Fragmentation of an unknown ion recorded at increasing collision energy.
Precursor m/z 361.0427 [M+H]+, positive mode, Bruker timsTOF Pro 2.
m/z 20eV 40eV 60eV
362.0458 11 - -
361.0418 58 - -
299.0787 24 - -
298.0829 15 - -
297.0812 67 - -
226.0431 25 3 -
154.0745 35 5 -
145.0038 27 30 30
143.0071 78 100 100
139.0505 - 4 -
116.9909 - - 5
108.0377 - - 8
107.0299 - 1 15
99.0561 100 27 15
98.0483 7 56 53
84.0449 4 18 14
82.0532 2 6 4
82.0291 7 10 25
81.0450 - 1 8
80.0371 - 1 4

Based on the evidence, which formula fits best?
C14H14ClFN2O4S
Molecular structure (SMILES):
Cc1cc(NC(=O)C(C)S(=O)(=O)Cc2c(F)cccc2Cl)on1
